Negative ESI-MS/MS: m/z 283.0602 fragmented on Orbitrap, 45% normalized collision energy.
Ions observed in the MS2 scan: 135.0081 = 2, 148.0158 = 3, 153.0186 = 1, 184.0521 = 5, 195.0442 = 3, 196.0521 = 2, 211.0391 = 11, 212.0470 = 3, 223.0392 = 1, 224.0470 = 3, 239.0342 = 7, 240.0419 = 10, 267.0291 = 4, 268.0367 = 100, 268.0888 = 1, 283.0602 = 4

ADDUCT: [M-H]-
PRECURSOR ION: C16H11O5-
FRAGMENTS: 268.0367 C15H8O5-; 267.0291 C15H7O5-; 240.0419 C14H8O4-; 239.0342 C14H7O4-; 224.0470 C14H8O3-
NEUTRAL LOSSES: CH3 (a methyl radical) to 268.0367
FORMULA: C16H12O5
NAME: 3'-Methoxydaidzein
SMILES: O=c1c(-c2ccc(O)c(OC)c2)coc2cc(O)ccc12
REPORTED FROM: Dalbergia odorifera, Tephrosia purpurea, Tephrosia pumila, among others
